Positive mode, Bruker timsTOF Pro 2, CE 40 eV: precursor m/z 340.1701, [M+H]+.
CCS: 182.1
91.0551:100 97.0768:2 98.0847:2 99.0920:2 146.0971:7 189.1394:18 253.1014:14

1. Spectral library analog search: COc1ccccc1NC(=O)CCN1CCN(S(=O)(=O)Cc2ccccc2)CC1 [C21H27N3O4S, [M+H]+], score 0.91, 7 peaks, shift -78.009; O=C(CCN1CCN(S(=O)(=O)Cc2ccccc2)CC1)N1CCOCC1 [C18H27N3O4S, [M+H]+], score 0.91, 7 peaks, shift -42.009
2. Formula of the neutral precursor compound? C16H25N3O3S
3. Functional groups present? amide; tertiary amine; sulfonamide; benzene ring; piperazine
4. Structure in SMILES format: CN(C)C(=O)CCN1CCN(S(=O)(=O)Cc2ccccc2)CC1
